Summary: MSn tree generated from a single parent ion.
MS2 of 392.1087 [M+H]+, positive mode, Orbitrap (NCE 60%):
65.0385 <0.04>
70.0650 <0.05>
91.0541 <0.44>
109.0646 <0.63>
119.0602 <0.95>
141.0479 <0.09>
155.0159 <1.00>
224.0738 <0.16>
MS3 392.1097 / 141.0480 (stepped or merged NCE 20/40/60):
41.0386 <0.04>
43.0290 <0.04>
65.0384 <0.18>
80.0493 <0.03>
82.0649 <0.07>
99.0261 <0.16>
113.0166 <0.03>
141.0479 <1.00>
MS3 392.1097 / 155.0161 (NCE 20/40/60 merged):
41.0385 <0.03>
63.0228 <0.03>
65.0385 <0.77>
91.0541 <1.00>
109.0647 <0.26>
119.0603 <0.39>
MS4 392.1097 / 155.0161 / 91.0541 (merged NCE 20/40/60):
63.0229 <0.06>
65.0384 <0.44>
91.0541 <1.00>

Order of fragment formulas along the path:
C18H22N3O3S2+, minus C12H13NO3S gives C6H9N2S+
C18H22N3O3S2+, minus C11H15N3OS gives C7H7O2S+, minus O2S gives C7H7+
Proposed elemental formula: C18H21N3O3S2
What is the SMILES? Cc1ccc(S(=O)(=O)N2CCCC2C(=O)Nc2nc3c(s2)CCC3)cc1
